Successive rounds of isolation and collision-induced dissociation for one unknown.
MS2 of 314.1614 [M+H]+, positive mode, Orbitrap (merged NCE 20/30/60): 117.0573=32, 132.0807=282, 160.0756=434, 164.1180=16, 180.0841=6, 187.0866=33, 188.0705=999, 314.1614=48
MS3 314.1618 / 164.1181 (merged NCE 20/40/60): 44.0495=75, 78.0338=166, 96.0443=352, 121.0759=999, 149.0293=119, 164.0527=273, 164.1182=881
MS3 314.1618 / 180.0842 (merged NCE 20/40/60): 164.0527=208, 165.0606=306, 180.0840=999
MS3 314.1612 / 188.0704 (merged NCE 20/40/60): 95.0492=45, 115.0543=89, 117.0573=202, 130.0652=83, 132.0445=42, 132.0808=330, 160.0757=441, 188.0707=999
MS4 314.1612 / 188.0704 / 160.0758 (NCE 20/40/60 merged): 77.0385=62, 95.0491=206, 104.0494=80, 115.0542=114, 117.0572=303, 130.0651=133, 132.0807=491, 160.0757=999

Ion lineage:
C16H20N5O2+, minus C5H10N4 gives C11H10NO2+, minus CO gives C10H10NO+
formula: C16H19N5O2
smiles: CC(NC(=O)c1ccccc1N1CCCC1=O)c1nncn1C
name: N-[1-(4-methyl-4H-1,2,4-triazol-3-yl)ethyl]-2-(2-oxopyrrolidin-1-yl)benzamide
